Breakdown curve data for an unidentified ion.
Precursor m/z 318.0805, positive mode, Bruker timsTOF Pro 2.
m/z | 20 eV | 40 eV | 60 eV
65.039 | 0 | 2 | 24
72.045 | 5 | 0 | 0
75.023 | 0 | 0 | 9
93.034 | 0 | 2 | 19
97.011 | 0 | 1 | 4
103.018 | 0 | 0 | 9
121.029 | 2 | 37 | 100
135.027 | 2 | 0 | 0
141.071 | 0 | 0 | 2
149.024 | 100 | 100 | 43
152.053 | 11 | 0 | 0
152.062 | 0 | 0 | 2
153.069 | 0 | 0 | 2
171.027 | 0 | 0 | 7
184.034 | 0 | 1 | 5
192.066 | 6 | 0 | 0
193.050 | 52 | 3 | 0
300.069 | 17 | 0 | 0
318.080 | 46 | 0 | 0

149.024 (C8H5O3+) dominates at low energy and 121.029 (C7H5O2+) at high energy.
Which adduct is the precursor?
[M+H]+
Main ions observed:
300.069 C16H14NO3S+; 193.050 C10H9O4+; 152.053 C8H10NS+; 149.024 C8H5O3+; 121.029 C7H5O2+; 93.034 C6H5O+
Based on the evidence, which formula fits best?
C16H15NO4S
Suggested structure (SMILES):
O=C(O)c1cccc(C(=O)N2CCOC(c3ccsc3)C2)c1
Assigned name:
3-[2-(thiophen-3-yl)morpholine-4-carbonyl]benzoic acid
